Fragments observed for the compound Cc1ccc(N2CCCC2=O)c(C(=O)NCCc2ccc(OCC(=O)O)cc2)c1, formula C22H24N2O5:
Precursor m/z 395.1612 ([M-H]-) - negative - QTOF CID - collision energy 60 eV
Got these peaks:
119.049:15[C8H7O-] 146.098:20[C10H12N-] 156.080:12 158.061:10[C10H8NO-] 159.056:61[C9H7N2O-] 172.077:33[C11H10NO-] 197.071:28[C12H9N2O-] 199.088:100[C12H11N2O-]
Collision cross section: 197.1
